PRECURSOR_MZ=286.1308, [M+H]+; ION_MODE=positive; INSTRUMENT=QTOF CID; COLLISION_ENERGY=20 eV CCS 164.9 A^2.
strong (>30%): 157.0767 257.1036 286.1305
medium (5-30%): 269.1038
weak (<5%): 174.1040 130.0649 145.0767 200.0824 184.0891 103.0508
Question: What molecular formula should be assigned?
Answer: C14H15N5O2
Question: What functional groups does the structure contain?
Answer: amide, urea, benzene ring, pyrazole
Question: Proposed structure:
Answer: O=C1NCC(C(=O)NCc2ccccc2-n2cccn2)N1
